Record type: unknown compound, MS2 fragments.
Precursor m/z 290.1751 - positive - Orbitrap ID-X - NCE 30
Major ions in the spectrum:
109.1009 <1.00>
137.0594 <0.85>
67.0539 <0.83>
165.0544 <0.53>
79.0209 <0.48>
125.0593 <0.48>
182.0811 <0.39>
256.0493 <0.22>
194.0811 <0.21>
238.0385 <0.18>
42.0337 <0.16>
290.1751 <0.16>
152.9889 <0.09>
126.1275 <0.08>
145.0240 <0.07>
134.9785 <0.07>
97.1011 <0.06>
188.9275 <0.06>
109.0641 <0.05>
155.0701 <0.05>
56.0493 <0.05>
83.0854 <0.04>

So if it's [M+H-H2O]+, the molecule itself is 290.1751 + 17.0033 = 307.1784 Da.
Mass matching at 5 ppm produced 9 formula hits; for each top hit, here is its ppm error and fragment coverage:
C17H25NO4 +0.1 ppm, 80%
C15H27F2NOS +0.8 ppm, 57%
C10H25N7O2S -2.1 ppm, 66%
C11H26N5O3P +3.5 ppm, 60%
No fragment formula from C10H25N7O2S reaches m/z 137.0594, yet C17H25NO4 explains it as C8H9O2+.
Selected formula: C17H25NO4 (error +0.1 ppm, RDBE 6).
Main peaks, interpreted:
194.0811 C10H12NO3+, loss of C7H12
182.0811 C9H12NO3+, loss of C8H12
165.0544 C9H9O3+, loss of C8H15N
137.0594 C8H9O2+, loss of C9H15NO
125.0593 C7H9O2+, loss of C10H15NO
109.1009 C8H13+, loss of C9H11NO3
67.0539 C5H7+, loss of C12H17NO3
Here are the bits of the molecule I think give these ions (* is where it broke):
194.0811 *CNC(=O)COc1cccc(OC)c1
182.0811 *NC(=O)COc1cccc(OC)c1
165.0544 *C(=O)COc1cccc(OC)c1
137.0594 *COc1cccc(OC)c1
Spectrum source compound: COc1cccc(OCC(=O)NCC(O)C2CCCCC2)c1, C17H25NO4.
